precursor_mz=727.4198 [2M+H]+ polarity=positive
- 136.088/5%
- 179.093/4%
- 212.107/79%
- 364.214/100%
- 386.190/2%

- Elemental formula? C21H25N5O
- Top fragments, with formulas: 364.214 C21H26N5O+; 212.107 C14H14NO+; 179.093 C8H11N4O+; 136.088 C7H10N3+
- Inferred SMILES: Cc1cc(C(=O)NCCc2nnc3n2CCC3)c(C)n1Cc1ccccc1
- Instrument: Bruker timsTOF Pro 2
- CE: 20/40/60 eV combined
- CCS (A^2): 264.6
